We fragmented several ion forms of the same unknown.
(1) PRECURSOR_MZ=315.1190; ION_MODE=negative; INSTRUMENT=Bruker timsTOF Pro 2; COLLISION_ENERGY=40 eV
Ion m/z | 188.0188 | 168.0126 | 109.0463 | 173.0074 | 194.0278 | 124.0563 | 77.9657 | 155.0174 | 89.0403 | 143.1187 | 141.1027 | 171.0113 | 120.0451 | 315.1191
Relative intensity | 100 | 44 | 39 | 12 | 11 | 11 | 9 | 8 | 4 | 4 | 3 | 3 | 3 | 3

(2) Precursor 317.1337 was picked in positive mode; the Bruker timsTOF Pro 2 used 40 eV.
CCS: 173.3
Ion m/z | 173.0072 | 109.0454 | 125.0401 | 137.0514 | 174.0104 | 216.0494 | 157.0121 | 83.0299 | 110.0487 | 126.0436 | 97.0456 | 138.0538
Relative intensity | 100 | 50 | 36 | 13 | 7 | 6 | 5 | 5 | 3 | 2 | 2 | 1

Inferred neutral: 316.1263 from 315.1190 as [M-H]-; 316.1264 from 317.1337 as [M+H]+
Formula: C14H21FN2O3S
Fragments: from the [M+H]+ precursor, 216.0494 C9H11FNO2S+, 173.0072 C7H6FO2S+, 157.0121 C7H6FOS+, 109.0454 C7H6F+
Smiles: CCC(C)NC(=O)C(C)NS(=O)(=O)c1ccc(C)cc1F
